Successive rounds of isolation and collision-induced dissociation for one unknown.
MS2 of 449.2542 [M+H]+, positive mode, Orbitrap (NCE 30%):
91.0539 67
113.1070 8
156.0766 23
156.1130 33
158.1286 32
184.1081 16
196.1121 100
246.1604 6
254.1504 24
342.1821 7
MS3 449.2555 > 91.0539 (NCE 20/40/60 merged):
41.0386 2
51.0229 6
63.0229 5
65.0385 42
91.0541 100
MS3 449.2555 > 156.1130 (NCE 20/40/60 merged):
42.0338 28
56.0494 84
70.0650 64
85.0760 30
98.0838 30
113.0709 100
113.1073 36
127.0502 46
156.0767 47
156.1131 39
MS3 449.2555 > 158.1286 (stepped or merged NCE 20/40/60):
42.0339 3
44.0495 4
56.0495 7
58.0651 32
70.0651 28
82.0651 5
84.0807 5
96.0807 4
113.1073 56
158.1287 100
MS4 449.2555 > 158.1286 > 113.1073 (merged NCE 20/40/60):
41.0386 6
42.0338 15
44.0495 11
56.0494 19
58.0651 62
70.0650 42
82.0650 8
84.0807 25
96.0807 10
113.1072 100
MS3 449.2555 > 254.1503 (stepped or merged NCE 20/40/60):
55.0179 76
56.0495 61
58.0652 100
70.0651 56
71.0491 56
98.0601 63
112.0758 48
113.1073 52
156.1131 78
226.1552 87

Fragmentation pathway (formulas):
C26H33N4O3+ -(C19H26N4O3)-> C7H7+
C26H33N4O3+ -(C19H19NO2)-> C7H14N3O+
C26H33N4O3+ -(C19H17NO2)-> C7H16N3O+ -(CH3NO)-> C6H13N2+
C26H33N4O3+ -(C14H13N)-> C12H20N3O3+
{"formula": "C26H32N4O3", "smiles": "NC(=O)CN1CCCN(C(=O)C2CCC(=O)N(Cc3ccccc3)C2c2ccccc2)CC1"}
